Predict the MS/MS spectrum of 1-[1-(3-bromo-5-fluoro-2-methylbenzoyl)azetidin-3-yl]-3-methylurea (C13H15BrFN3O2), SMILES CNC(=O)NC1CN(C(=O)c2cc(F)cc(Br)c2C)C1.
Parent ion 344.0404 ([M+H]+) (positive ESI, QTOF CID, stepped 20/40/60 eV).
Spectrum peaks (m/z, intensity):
214.9506 100 C8H5BrFO+
186.9558 60 C7H5BrF+
344.0405 46 C13H16BrFN3O2+
131.0817 42
108.0373 29 C7H5F+
113.0713 16 C5H9N2O+
107.0298 13 C7H4F+
287.0190 6 C11H13BrFN2O+
269.0096 2 C11H11BrFN2+
